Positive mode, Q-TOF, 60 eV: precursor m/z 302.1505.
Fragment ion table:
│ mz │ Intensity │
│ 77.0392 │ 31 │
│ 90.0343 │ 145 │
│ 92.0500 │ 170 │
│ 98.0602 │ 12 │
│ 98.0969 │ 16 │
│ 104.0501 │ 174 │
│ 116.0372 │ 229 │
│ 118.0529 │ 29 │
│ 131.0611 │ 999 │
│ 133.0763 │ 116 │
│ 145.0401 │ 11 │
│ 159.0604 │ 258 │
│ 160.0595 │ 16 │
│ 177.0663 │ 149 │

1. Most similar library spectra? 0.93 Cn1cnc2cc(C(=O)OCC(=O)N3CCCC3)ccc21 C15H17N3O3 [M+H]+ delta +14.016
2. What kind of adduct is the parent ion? [M+H]+
3. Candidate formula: C16H19N3O3
4. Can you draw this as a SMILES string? CCN1CC(COC(=O)c2ccc3c(c2)ncn3C)CC1=O
5. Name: (1-ethyl-5-oxopyrrolidin-3-yl)methyl 1-methyl-1H-1,3-benzodiazole-5-carboxylate
